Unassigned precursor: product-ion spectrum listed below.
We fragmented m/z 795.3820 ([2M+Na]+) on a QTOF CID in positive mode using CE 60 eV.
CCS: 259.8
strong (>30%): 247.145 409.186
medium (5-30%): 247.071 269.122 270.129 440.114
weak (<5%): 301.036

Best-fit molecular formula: C20H26N4O4
Assigned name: 4-methoxy-N-{1-[5-(oxolan-2-yl)-1,2,4-oxadiazol-3-yl]cycloheptyl}pyridine-2-carboxamide
Structure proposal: COc1ccnc(C(=O)NC2(c3noc(C4CCCO4)n3)CCCCCC2)c1
